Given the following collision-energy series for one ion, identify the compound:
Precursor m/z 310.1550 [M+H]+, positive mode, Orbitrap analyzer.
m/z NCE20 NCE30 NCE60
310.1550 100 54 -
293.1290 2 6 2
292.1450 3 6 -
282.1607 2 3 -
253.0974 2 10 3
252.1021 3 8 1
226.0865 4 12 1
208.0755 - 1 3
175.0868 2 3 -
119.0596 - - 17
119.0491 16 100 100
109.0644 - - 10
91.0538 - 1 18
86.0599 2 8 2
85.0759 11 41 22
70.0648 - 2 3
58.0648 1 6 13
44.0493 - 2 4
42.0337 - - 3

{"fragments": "226.0865 C14H12NO2+; 119.0596 C7H7N2+; 91.0538 C7H7+; 85.0759 C4H9N2+; 58.0648 C3H8N+", "formula": "C18H19N3O2", "smiles": "Cc1ccc(-c2cc(N3CCN(C)CC3)c(C#N)c(=O)o2)cc1"}
